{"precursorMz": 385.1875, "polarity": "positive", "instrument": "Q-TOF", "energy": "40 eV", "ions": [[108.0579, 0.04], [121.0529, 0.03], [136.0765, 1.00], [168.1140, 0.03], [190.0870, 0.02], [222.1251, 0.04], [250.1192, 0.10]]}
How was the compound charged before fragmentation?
[M+H]+
Anyone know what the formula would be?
C20H24N4O4
Anyone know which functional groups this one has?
amide, lactam, methoxy, benzene ring, piperidine
Proposed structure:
Cc1noc(C2CCN(C(=O)C3CC(=O)N(c4cccc(OC)c4)C3)CC2)n1
